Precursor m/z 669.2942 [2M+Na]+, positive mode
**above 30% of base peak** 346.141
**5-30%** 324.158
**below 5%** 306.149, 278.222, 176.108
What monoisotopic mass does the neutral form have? 323.1521
Formula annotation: C20H21NO3
Assign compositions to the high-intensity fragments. 346.141 C20H21NNaO3+
How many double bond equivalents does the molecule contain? 11
Structure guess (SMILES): CCN(C(=O)C1Cc2ccccc2C(=O)O1)c1cc(C)ccc1C
Instrument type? Bruker timsTOF Pro 2
Collision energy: 20/40/60 eV combined
Collision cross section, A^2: 263.1
